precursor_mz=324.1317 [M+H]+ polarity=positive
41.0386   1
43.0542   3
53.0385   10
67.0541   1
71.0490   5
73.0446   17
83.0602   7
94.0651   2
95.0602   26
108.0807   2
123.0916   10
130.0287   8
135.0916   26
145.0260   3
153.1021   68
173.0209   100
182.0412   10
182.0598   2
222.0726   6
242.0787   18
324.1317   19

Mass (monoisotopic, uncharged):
323.1245
Elemental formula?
C16H16F3N3O
Fragment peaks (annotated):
242.0787 C12H11F3NO+, 173.0209 C8H4F3O+, 135.0916 C8H11N2+, 123.0916 C7H11N2+, 95.0602 C5H7N2+
Double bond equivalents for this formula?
9
State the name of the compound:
4-methyl-1-({1-[2-(trifluoromethyl)benzoyl]azetidin-3-yl}methyl)-1H-pyrazole
SMILES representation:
c1ccc(C(F)(F)F)c(C(=O)N2CC(Cn3cc(C)cn3)C2)c1
Which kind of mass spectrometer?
Orbitrap ID-X
Which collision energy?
45% (normalized)
